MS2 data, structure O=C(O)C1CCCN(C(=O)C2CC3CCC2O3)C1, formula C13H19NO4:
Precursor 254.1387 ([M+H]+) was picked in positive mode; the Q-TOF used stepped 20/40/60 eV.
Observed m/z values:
> 30 %: 130.087 [C6H12NO2+]	254.140 [C13H20NO4+]. 5–30 %: 77.039 [C6H5+]	79.055 [C6H7+]	81.034 [C5H5O+]	84.081 [C5H10N+]	97.065 [C6H9O+]	112.077 [C6H10NO+]	125.061 [C7H9O2+]	128.071 [C6H10NO2+]	156.066 [C7H10NO3+]	236.129 [C13H18NO3+]. ≤ 5 %: 107.051 [C7H7O+]	208.134 [C12H18NO2+].
